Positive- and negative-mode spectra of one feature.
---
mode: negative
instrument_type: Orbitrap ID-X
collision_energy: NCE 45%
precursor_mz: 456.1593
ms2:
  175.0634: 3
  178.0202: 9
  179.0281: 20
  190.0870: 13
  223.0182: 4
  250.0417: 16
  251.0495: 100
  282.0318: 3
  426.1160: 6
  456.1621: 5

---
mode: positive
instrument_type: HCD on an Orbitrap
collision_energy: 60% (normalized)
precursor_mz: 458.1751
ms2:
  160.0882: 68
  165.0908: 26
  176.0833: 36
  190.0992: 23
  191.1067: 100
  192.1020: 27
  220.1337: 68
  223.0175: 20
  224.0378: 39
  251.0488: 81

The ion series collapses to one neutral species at 457.1666 from 456.1593 as [M-H]-; 457.1678 from 458.1751 as [M+H]+.
From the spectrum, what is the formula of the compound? C23H27N3O5S. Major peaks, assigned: from the [M+H]+ precursor, 220.1337 C13H18NO2+, 192.1020 C11H14NO2+, 191.1067 C12H15O2+, 176.0833 C11H12O2+, 160.0882 C11H12O+. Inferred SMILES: CCOC(=O)c1sc2nc(CN3CCc4cc(OC)c(OC)cc4C3C)[nH]c(=O)c2c1C.
